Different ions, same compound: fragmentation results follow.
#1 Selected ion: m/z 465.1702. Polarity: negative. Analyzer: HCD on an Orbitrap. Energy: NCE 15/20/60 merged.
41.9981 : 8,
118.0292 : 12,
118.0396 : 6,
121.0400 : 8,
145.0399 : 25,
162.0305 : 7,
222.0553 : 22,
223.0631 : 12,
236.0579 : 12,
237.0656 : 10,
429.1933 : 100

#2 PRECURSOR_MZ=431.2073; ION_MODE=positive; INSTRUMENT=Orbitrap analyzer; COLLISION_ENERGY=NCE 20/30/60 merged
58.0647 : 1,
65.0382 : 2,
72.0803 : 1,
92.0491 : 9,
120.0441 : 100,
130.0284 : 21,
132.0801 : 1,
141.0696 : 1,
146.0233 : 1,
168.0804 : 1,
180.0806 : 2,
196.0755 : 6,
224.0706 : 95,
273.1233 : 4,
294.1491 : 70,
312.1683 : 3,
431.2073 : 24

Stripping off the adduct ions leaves 430.2008 from 465.1702 as [M+Cl]-, 430.2000 from 431.2073 as [M+H]+.
Assigned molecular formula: C25H26N4O3. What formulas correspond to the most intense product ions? from the [M+H]+ precursor, 294.1491 C19H20NO2+; 224.0706 C14H10NO2+; 130.0284 C8H4NO+; 120.0441 C7H6NO+; 92.0491 C6H6N+. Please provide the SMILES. CCCCCOc1ccc(C2Nc3ccccc3C(=O)N2NC(=O)c2ccncc2)cc1.
